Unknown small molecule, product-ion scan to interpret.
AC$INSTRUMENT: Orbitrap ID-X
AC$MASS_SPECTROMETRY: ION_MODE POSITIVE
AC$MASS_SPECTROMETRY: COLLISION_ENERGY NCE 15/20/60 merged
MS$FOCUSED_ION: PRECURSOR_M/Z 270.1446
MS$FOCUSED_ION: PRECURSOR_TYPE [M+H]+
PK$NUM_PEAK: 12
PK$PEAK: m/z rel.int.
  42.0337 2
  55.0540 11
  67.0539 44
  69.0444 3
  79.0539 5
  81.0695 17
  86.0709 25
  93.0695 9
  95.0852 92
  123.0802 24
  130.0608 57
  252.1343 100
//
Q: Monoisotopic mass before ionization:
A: 269.1376
Q: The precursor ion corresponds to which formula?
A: C12H20N3O4+
Q: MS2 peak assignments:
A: 252.1343 C12H18N3O3+, 130.0608 C4H8N3O2+, 95.0852 C7H11+, 86.0709 C3H8N3+, 67.0539 C5H7+
Q: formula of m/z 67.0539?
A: C5H7+
Q: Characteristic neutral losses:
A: H2O (water) to 252.1343
Q: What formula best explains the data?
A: C12H19N3O4
Q: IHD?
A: 5
Q: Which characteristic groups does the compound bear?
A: amide, alcohol
Q: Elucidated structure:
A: O=C(CC1(O)CCCCC1)NCCc1nc(=O)o[nH]1
Q: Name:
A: 2-(1-hydroxycyclohexyl)-N-[2-(5-oxo-2,5-dihydro-1,2,4-oxadiazol-3-yl)ethyl]acetamide
